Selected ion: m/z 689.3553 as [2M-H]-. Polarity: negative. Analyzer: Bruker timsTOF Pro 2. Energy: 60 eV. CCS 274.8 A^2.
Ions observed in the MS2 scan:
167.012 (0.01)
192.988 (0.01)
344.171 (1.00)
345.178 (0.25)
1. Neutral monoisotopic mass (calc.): 345.1801
2. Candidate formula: C17H23N5O3
3. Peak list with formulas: 344.171 C17H22N5O3-
